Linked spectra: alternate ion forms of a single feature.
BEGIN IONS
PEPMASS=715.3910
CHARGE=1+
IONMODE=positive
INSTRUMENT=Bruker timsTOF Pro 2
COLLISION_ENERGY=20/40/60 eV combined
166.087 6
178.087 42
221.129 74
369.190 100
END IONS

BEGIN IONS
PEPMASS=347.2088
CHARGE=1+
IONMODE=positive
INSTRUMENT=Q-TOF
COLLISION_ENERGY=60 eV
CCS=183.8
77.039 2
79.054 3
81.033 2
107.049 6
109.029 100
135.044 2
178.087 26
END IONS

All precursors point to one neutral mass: 346.2009 from 715.3910 as [2M+Na]+; 346.2015 from 347.2088 as [M+H]+.
Formula: C18H26N4O3
Fragments: from the [2M+Na]+ precursor, 369.190 C18H26N4NaO3+, 221.129 C12H17N2O2+, 178.087 C10H12NO2+, 166.087 C9H12NO2+
Smiles: Cc1ccoc1C(=O)N1CCCN(Cc2noc(C(C)(C)C)n2)CC1
